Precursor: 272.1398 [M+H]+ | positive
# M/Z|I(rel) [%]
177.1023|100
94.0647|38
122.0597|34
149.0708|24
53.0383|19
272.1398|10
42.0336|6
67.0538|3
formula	C15H17N3O2
fragments	177.1023 C10H13N2O+, 149.0708 C8H9N2O+, 122.0597 C7H8NO+, 94.0647 C6H8N+, 42.0336 C2H4N+
smiles	CCN(C(=O)c1oc(C2CC2)nc1C)c1ccncc1
instrument	Orbitrap ID-X
collision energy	NCE 20/30/60 merged
